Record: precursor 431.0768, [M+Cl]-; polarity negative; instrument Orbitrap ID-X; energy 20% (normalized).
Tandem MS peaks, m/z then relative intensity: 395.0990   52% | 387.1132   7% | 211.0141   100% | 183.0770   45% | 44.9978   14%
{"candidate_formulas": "C9H20ClF3N8O2S (+0.9 ppm), C17H18F2N4O3S (+1.6 ppm), C12H22ClFN8S2 (-1.9 ppm), C14H17ClN8O4 (+3.2 ppm); 96 CHNOPSFCl formulas within 5 ppm", "formula": "C17H18F2N4O3S", "fragments": "395.0990 C17H17F2N4O3S-; 211.0141 C9H5F2N2S-", "rdbe": "10", "smiles": "COC1CC(C(N)=O)N(CC(=O)Nc2nc(-c3ccc(F)c(F)c3)cs2)C1"}
